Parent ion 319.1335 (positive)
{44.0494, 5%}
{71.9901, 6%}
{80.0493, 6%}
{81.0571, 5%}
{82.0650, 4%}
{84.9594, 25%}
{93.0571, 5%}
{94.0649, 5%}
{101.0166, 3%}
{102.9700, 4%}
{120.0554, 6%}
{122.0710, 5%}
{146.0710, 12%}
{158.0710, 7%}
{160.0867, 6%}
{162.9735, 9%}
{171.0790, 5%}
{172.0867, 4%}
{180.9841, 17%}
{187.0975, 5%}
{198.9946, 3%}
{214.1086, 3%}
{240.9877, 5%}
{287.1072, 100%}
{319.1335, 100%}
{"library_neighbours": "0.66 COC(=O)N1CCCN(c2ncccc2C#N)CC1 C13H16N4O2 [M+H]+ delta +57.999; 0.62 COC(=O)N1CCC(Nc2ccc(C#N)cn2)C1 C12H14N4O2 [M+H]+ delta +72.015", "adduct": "[M+H]+", "candidate_formulas": "C14H18N6OS (-0.2 ppm), C13H22N2O5S (+4.0 ppm), C12H25Cl2FN2O2 (-4.7 ppm); 26 CHNOPSFCl formulas within 5 ppm", "formula": "C14H18N6OS", "neutral_losses": "CH4O (methanol) to 287.1072", "smiles": "c1(COC)nsc(N2CC3CN(c4cnccn4)CC3C2)n1", "instrument": "Orbitrap ID-X", "collision_energy": "merged NCE 20/30/45/60"}
